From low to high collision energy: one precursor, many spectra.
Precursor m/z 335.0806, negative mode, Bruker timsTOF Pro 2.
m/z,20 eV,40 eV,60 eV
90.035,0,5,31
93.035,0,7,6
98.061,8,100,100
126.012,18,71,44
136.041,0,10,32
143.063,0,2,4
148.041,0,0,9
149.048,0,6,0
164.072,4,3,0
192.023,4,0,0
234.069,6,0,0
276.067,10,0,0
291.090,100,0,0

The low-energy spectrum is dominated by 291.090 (C15H16ClN2O2-), the high-energy spectrum by 98.061 (C5H8NO-).
1. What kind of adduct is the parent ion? [M-H]-
2. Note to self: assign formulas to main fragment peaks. 291.090 C15H16ClN2O2-; 276.067 C14H13ClN2O2-; 136.041 C7H6NO2-; 126.012 C6H5ClN-; 98.061 C5H8NO-; 90.035 C6H4N-
3. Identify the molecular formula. C16H17ClN2O4
4. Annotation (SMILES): CN(C(=O)C1(C(=O)O)CC1)C1CCN(c2ccccc2Cl)C1=O
